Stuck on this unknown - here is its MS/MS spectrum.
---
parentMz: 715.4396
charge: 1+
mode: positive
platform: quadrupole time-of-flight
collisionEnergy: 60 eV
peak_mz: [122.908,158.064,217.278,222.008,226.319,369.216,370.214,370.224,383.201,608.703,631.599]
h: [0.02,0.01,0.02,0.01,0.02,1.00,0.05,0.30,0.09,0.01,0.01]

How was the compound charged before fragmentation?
[2M+Na]+
Neutral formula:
C20H30N2O3
Proposed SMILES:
CCCC(NC(=O)CN1CCOC2(CCOCC2)C1)c1ccccc1
